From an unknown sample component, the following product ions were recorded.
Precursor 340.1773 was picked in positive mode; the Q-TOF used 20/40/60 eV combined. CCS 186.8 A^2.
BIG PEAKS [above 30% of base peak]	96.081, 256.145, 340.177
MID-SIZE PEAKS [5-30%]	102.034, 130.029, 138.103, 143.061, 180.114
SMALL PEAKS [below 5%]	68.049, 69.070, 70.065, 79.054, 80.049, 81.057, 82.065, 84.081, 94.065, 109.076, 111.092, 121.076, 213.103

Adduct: [M+H]+
Formula: C18H21N5O2
Smiles: Cc1nc(CN2CCCC(N(C)C(=O)c3ccc(C#N)cc3)C2)no1
